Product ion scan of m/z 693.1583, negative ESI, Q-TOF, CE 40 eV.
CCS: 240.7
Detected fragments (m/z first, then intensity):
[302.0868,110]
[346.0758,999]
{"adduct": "[2M-H]-", "formula": "C17H17NO5S", "precursor_ion": "C34H33N2O10S2-", "fragments": "346.0758 C17H16NO5S-, 302.0868 C16H16NO3S-", "smiles": "O=C(O)c1cccc(CNS(=O)(=O)c2ccc3c(c2)CCCO3)c1", "name": "3-[(3,4-dihydro-2H-1-benzopyran-6-sulfonamido)methyl]benzoic acid"}
